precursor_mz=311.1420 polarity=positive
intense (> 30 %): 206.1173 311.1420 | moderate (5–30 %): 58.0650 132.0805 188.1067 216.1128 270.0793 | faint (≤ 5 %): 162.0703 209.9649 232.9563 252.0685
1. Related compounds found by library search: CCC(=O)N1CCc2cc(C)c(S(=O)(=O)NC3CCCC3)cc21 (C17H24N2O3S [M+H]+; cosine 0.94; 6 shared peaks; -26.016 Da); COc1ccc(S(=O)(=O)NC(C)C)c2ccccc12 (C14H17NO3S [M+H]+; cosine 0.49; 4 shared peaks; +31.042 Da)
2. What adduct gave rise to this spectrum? [M+H]+
3. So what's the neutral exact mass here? 310.1351
4. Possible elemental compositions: C15H22N2O3S (-1.3 ppm), C16H15FN6 (+1.6 ppm), C13H16F2N6O (-2.1 ppm); 19 CHNOPSFCl formulas within 5 ppm
5. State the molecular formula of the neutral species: C15H22N2O3S
6. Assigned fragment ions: 188.1067 C12H14NO+; 132.0805 C9H10N+; 58.0650 C3H8N+
7. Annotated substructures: amide; sulfonamide; benzene ring
8. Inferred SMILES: CCCNS(=O)(=O)c1cc2c(cc1C)CCN2C(=O)CC
9. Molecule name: 5-METHYL-1-PROPANOYL-N-PROPYL-2,3-DIHYDRO-1H-INDOLE-6-SULFONAMIDE
10. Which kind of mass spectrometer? Orbitrap ID-X
11. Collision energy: 20% (normalized)
